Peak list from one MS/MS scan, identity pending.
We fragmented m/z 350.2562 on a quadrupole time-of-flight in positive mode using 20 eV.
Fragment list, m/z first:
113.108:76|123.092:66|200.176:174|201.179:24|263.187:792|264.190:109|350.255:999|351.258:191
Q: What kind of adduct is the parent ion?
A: [M+H]+
Q: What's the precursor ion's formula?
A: C18H32N5O2+
Q: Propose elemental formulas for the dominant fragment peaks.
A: 263.187 C14H23N4O+; 200.176 C10H22N3O+; 123.092 C7H11N2+; 113.108 C6H13N2+
Q: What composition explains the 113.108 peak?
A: C6H13N2+
Q: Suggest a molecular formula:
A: C18H31N5O2
Q: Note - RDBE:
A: 6
Q: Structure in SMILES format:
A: C(C)(C)NC(=O)C(C)N1CCN(C(=O)C(C)c2c(C)n[nH]c2C)CC1
